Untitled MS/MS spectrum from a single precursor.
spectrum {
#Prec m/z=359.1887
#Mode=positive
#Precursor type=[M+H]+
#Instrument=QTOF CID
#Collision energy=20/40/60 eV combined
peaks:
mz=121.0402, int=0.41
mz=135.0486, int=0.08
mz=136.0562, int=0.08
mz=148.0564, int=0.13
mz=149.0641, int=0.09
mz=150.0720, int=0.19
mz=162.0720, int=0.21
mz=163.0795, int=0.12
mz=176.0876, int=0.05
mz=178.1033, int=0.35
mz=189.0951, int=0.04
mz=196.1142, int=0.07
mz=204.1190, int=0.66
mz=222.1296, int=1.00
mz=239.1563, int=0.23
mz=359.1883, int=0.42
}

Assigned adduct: [M+H]+. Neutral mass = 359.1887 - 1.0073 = 358.1814 Da.
Neutral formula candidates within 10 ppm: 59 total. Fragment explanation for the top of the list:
C16H24F2N4O3 -0.6 ppm, 100%
C17H28FN2O3P -2.0 ppm, 100%
C19H23FN4O2 +2.6 ppm, 100%
C16H27FN4O2S -6.8 ppm, 100%
C12H20F2N10O +6.9 ppm, 100%
C19H23FN4O2 or C16H24F2N4O3? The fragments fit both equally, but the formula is C19H23FN4O2 (+2.6 ppm, RDBE 10).
Main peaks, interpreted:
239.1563 C13H20FN2O+, loss of C6H4N2O
222.1296 C13H17FNO+, loss of C6H7N3O
204.1190 C13H15FN+, loss of C6H9N3O2
178.1033 C11H13FN+, loss of C8H11N3O2
162.0720 C10H9FN+, loss of C9H15N3O2
Annotation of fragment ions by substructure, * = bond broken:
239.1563 *NC(C)c1cc(F)ccc1N1CCC(O)CC1
222.1296 *C(C)c1cc(F)ccc1N1CCC(O)CC1
204.1190 *C1CCN(c2ccc(F)cc2C(*)C)CC1
178.1033 *c1cc(F)ccc1N1CCC(*)CC1
The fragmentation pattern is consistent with CC(NC(=O)Nc1cccnc1)c1cc(F)ccc1N1CCC(O)CC1, formula C19H23FN4O2.
Alternative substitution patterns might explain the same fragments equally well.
